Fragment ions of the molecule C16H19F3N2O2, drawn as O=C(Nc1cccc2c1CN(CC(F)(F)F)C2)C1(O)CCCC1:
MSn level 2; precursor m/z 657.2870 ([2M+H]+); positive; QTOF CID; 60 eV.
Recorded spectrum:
High (above 30% of base peak): 200.1083, 243.0743 [C11H10F3N2O+], 329.1472 [C16H20F3N2O2+]
Mid (5-30%): 172.1105 [C12H14N+], 202.1244, 212.1079, 215.0811 [C12H11N2O2+]
Ion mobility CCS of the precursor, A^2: 236.6
